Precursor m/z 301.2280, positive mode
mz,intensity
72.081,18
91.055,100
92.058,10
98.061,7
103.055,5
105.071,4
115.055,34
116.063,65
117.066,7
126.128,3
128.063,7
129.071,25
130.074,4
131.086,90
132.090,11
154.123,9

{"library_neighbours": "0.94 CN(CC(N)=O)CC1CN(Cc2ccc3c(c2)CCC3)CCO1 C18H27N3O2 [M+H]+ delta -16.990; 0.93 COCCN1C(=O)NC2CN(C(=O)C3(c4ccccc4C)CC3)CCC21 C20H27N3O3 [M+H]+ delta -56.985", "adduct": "[M+H]+", "candidate_formulas": "C19H28N2O (+1.9 ppm), C17H33O2P (-3.6 ppm), C12H25FN8 (+7.0 ppm); 8 CHNOPSFCl formulas within 10 ppm", "formula": "C19H28N2O", "precursor_ion": "C19H29N2O+", "fragments": "131.086 C10H11+, 116.063 C9H8+, 91.055 C7H7+", "groups": "amide; secondary amine; benzene ring; pyrrolidine", "smiles": "Cc1cccc2c1C(NCC(C)(C)C(=O)N1CCCC1)CC2", "instrument": "Bruker timsTOF Pro 2", "collision_energy": "60 eV", "ccs": "176.3"}
